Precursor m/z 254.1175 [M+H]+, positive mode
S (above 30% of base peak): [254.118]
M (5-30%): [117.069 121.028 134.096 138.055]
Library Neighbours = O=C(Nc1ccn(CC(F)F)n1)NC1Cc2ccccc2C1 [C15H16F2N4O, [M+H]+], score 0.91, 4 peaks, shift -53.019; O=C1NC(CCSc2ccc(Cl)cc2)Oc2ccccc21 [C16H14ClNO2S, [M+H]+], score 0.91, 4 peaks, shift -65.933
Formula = C16H15NO2
Smiles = Oc1ccccc1C1=NC(Cc2ccccc2)CO1
Instrument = Orbitrap ID-X
Collision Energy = 20% (normalized)
